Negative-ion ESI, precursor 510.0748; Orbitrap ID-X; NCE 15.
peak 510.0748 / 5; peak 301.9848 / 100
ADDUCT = [M-H]-
FORMULA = C24H21ClF3NO4S
PRECURSOR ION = C24H20ClF3NO4S-
CLASS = Benzenoids > Benzene and substituted derivatives > Sulfanilides
GROUPS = carboxylic acid, aniline nitrogen, sulfonamide, benzene ring, aryl fluoride, aryl chloride
SMILES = CC(c1ccc(F)cc1CCCC(=O)O)N(c1cc(F)ccc1F)S(=O)(=O)c1ccc(Cl)cc1
